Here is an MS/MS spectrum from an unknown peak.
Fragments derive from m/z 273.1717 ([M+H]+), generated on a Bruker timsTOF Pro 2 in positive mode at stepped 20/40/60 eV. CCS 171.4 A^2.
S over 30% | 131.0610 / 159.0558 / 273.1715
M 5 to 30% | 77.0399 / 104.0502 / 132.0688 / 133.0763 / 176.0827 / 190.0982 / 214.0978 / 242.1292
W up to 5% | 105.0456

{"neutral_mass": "272.1637", "precursor_ion": "C15H21N4O+", "fragments": "242.1292 C14H16N3O+, 159.0558 C9H7N2O+, 131.0610 C8H7N2+", "neutral_losses": "CH5N (methylamine) to 242.1292", "formula": "C15H20N4O", "rdbe": "8", "groups": "amide; primary amine; pyridine; imidazole", "smiles": "Cc1cn2ccc(C(=O)N(C)C3(CN)CCC3)cc2n1"}
